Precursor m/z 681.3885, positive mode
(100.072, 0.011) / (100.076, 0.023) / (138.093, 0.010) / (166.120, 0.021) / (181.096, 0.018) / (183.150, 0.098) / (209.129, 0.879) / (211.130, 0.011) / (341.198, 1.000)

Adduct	[2M+H]+
Formula	C19H24N4O2
Fragments	341.198 C19H25N4O2+; 209.129 C11H17N2O2+; 183.150 C10H19N2O+
Smiles	N1(C2CCN(C(=O)NCc3cccc(C#N)c3)CC2)CCCCC1=O
Instrument	Bruker timsTOF Pro 2
Collision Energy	stepped 20/40/60 eV
Ccs	245.3
